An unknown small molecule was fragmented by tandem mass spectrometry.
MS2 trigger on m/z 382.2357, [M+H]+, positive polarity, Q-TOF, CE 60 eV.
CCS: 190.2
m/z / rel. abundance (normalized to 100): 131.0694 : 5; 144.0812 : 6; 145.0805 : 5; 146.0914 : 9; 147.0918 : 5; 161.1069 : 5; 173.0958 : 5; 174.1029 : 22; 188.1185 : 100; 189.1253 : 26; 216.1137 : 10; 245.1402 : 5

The [M+H]+ assignment implies a neutral mass of 382.2357 - 1.0073 = 381.2284 Da.
10 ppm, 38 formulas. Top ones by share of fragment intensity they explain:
C17H28FN7O2 -1.1 ppm, 98%
C20H27N7O +1.9 ppm, 98%
C17H31N7OS -7.0 ppm, 100%
Fragment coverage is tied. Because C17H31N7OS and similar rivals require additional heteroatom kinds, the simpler C20H27N7O is chosen (+1.9 ppm; RDBE 11).
Key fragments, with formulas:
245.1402 C13H17N4O+, loss of C7H11N3
216.1137 C12H14N3O+, loss of C8H14N4
188.1185 C11H14N3+, loss of C9H14N4O
174.1029 C10H12N3+, loss of C10H16N4O
Fragment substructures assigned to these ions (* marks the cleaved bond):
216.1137 *C(=O)Cc1c(C)nc2c(c(C)nn2C)c1C
188.1185 *Cc1c(C)nc2c(c(C)nn2C)c1C
174.1029 *c1c(C)nc2c(c(C)nn2C)c1C
The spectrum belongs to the C20H27N7O compound c1(C)nc2c(c(C)nn2C)c(C)c1CC(=O)N1CCCC(Cn2ccnn2)C1.
